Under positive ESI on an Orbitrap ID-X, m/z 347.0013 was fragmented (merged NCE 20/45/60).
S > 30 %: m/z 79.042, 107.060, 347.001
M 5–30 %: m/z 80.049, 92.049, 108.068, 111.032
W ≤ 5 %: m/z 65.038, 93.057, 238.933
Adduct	[M+H]+
Candidate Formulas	C16H8Cl2F4 (+0.3 ppm), C13H12Cl2N2O3S (-1.6 ppm), C8H9ClF2N4O5S (-2.9 ppm); 70 CHNOPSFCl formulas within 5 ppm
Formula	C13H12Cl2N2O3S
Fragments	108.068 C6H8N2+; 107.060 C6H7N2+; 92.049 C6H6N+; 80.049 C5H6N+; 79.042 C5H5N+
Smiles	COc1c(S(=O)(=O)NCc2cccnc2)ccc(Cl)c1Cl
Name	3,4-dichloro-2-methoxy-N-(pyridin-3-ylmethyl)benzenesulfonamide
